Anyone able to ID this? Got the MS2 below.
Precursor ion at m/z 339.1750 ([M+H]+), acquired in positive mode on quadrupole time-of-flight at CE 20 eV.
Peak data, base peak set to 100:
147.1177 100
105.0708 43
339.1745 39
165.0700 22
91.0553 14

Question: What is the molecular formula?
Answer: C17H26N2O3S
Question: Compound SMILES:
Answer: CCC(CC)(C(=O)N1CCC(NS(C)(=O)=O)C1)c1ccccc1
